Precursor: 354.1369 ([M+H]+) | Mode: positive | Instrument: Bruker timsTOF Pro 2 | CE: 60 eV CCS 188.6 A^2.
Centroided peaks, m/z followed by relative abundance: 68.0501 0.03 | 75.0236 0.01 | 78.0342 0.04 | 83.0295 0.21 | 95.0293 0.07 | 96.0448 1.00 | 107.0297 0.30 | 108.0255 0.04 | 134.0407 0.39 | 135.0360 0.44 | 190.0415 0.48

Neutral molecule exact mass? 353.1288. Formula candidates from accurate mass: C18H16FN5O2 (+2.3 ppm), C10H20F5N5OS (-3.5 ppm), C15H22F3NO3S (+6.7 ppm), C11H21FN5O5P (+9.0 ppm); 72 CHNOPSFCl formulas within 10 ppm. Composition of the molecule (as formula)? C18H16FN5O2. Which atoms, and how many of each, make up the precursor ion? C18H17FN5O2+. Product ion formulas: 190.0415 C9H5FN3O+; 96.0448 C5H6NO+; 95.0293 C6H4F+; 78.0342 C5H4N+. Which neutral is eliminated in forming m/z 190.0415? C9H12N2O. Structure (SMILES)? O=C(c1cnn(-c2ccc(F)cc2)n1)N1CCC(Oc2cccnc2)C1.
